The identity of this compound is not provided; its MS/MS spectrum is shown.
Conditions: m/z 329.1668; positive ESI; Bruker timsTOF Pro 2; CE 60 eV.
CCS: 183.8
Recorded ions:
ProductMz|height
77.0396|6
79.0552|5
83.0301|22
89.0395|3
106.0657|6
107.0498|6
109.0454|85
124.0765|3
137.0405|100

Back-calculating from [M+H]+, 329.1668 - 1.0073 yields a neutral mass of 328.1595 Da.
Taking C19H21FN2O2 from the 45 candidates at 10 ppm (+2.5 ppm error, RDBE 10).
Going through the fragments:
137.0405 C8H6FO+, loss of C11H16N2O
109.0454 C7H6F+, loss of C12H16N2O2; fluorobenzyl
Which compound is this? N-(3-butanamido-2-methylphenyl)-2-fluoro-3-methylbenzamide, C19H21FN2O2, SMILES CCCC(=O)Nc1cccc(NC(=O)c2cccc(C)c2F)c1C.
